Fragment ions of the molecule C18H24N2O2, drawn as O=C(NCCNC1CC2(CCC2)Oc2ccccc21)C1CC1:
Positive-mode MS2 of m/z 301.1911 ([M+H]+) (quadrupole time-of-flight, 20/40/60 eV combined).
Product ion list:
173.097 100
131.050 73
91.055 26
107.050 23
112.077 14
145.066 11
127.055 11
129.103 10
145.102 10
117.071 8
115.055 6
77.040 6
79.056 3
103.056 3
129.071 3
144.058 3
158.073 3
Collision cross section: 175.2
